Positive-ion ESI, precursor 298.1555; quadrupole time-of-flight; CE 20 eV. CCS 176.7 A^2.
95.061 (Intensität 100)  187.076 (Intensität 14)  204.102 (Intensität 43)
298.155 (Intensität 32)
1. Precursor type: [M+H]+
2. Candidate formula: C17H19N3O2
3. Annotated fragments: 204.102 C12H14NO2+; 187.076 C12H11O2+; 95.061 C5H7N2+
4. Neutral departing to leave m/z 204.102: C5H6N2
5. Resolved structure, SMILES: Cc1ccc(C)c2c(C)c(C(=O)NC(C)c3ncc[nH]3)oc12
